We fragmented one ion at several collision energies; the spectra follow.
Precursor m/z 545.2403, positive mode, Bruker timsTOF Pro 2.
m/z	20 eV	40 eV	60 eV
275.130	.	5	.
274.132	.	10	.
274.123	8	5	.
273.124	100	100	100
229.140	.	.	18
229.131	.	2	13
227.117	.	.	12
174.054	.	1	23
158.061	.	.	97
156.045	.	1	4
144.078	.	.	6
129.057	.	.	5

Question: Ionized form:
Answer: [2M+H]+
Question: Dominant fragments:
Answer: 273.124 C15H17N2O3+, 227.117 C14H15N2O+, 158.061 C10H8NO+
Question: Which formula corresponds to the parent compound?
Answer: C15H16N2O3
Question: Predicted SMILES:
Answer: c1ccc2ccncc2c1C(=O)N(CCC)CC(=O)O
